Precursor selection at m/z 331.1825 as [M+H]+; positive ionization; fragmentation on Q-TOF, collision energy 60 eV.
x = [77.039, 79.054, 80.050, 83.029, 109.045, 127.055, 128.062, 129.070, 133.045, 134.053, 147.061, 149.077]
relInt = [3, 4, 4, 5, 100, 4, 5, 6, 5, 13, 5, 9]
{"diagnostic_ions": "109.045 = fluorobenzyl; 77.039 = phenyl", "formula": "C19H23FN2O2", "rdbe": "9", "groups": "urea, benzene ring, pyrrolidine, aryl fluoride", "smiles": "O=C(NC(c1ccc(F)cc1)C1CC1)N1CC2C3CCC(O3)C2C1"}
